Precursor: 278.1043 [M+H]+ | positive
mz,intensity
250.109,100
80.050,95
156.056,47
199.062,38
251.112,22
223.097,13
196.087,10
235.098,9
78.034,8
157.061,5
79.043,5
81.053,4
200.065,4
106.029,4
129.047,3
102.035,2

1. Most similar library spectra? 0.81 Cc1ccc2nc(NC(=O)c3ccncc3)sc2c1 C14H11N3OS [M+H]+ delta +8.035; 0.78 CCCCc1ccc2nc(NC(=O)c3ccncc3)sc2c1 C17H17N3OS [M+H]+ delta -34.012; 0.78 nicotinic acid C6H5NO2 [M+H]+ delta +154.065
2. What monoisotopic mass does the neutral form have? 277.0964
3. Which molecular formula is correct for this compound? C15H11N5O
4. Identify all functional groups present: amide, pyridine, pyrimidine
5. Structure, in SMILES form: O=C(Nc1ccc(-c2cncnc2)cn1)c1ccncc1
6. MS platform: Bruker timsTOF Pro 2
7. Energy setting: 40 eV
8. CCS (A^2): 170.8
